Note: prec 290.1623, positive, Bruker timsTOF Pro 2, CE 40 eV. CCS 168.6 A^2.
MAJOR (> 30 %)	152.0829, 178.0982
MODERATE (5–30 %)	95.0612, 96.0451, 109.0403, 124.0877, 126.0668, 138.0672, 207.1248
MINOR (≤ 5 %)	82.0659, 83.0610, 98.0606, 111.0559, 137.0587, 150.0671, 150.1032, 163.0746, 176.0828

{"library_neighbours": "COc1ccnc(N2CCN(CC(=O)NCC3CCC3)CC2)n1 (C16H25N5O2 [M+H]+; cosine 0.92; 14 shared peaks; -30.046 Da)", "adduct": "[M+H]+", "candidate_formulas": "C11H20FN5O3 (0.0 ppm), C13H24ClN3O2 (-2.4 ppm), C14H19N5O2 (+4.0 ppm), C9H19F4N5O (+8.5 ppm), C13H23NO6 (+8.6 ppm); 15 CHNOPSFCl formulas within 10 ppm", "formula": "C14H19N5O2", "rdbe": "8", "groups": "methoxy, tertiary amine, piperazine, pyrimidine", "smiles": "COc1ccnc(N2CCN(Cc3cc(C)on3)CC2)n1", "name": "4-methoxy-2-{4-[(5-methyl-1,2-oxazol-3-yl)methyl]piperazin-1-yl}pyrimidine"}
